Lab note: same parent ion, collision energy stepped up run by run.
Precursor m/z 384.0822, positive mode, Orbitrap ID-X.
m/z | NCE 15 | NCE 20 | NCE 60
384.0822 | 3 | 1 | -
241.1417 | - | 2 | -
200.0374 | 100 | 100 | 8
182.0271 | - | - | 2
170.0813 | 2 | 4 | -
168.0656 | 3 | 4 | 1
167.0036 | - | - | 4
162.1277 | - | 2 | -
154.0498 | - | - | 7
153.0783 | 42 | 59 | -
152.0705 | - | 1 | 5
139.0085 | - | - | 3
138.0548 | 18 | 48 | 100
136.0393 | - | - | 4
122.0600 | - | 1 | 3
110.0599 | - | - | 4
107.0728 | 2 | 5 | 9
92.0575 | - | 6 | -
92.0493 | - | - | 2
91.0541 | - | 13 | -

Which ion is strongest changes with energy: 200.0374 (C8H10NO3S+) at the low end, 138.0548 (C7H8NO2+) at the high end.
Which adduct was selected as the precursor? [M+H]+
Q: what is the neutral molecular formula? C16H15F2N3O4S
Structural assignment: COc1ccnc(C[S+]([O-])c2nc3ccc(OC(F)F)cc3[nH]2)c1OC
Proper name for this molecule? pantoprazole
